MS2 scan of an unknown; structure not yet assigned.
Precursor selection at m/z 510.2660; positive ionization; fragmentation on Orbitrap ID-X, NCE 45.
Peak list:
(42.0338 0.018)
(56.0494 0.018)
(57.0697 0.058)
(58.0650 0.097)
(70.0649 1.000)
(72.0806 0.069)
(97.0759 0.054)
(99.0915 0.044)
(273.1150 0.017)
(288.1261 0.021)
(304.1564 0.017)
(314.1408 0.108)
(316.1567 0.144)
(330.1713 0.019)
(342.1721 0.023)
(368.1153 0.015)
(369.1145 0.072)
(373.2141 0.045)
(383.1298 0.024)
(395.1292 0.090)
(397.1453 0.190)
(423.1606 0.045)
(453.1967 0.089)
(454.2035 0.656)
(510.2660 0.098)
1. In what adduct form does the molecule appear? [M+H]+
2. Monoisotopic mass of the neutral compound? 509.2573
3. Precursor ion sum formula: C26H36N7O2S+
4. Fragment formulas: 454.2035 C22H28N7O2S+, 397.1453 C19H21N6O2S+, 316.1567 C19H18N5+, 314.1408 C19H16N5+, 70.0649 C4H8N+
5. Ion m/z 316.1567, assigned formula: C19H18N5+
6. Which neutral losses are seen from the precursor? C4H8 (butene) to 454.2035
7. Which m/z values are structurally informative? 57.0697 = butyl cation
8. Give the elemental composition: C26H35N7O2S
9. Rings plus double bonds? 13
10. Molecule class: Piperazines
11. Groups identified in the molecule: tertiary amine; aniline nitrogen; sulfonamide; benzene ring; piperazine; pyrimidine
12. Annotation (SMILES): c1(C)cnc(Nc2ccc(N3CCN(C)CC3)cc2)nc1Nc1cccc(S(=O)(=O)NC(C)(C)C)c1
